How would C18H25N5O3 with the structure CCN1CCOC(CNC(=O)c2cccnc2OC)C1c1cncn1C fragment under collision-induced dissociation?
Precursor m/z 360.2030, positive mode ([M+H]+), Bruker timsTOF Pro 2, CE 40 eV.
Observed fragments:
72.0813 [6] (C4H10N+)
83.0608 [7] (C4H7N2+)
95.0610 [4] (C5H7N2+)
96.0690 [7] (C5H8N2+)
98.0608 [5] (C5H8NO+)
109.0768 [9] (C6H9N2+)
121.0763 [3] (C7H9N2+)
123.0927 [3] (C7H11N2+)
125.0716 [78] (C6H9N2O+)
126.0918 [87] (C7H12NO+)
136.0396 [100] (C7H6NO2+)
137.0718 [7] (C7H9N2O+)
196.1443 [9] (C10H18N3O+)
208.1448 [5] (C11H18N3O+)
271.1209 [3] (C14H15N4O2+)
289.1303 [23] (C14H17N4O3+)
Ion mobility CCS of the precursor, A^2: 186.0
